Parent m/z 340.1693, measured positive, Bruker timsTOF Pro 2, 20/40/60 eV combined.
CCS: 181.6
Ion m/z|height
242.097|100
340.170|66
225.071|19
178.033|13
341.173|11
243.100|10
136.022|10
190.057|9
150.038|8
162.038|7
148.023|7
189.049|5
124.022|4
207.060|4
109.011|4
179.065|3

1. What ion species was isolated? [M+H]+
2. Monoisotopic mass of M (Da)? 339.1617
3. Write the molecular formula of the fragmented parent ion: C16H26N3O3S+
4. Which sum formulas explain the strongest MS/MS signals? 242.097 C10H16N3O2S+, 225.071 C10H13N2O2S+, 178.033 C9H8NOS+
5. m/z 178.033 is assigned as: C9H8NOS+
6. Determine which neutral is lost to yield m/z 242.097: C6H10O
7. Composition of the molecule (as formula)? C16H25N3O3S
8. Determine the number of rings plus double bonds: 6
9. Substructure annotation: amide, aniline nitrogen, sulfonamide, benzene ring, piperazine
10. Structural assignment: CCC(CC)C(=O)N1CCN(c2ccccc2S(N)(=O)=O)CC1
